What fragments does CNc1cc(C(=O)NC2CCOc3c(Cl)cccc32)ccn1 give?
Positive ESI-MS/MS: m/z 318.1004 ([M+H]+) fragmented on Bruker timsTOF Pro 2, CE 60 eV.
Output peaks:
big peaks: [78.033; 80.049; 94.053; 107.060; 109.074; 121.040; 137.058; 152.082]
mid-size peaks: [66.034; 77.038; 92.036; 93.045; 94.029; 103.054; 120.031; 124.087; 125.071; 132.057; 135.056; 150.067]
Ion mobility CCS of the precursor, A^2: 184.1
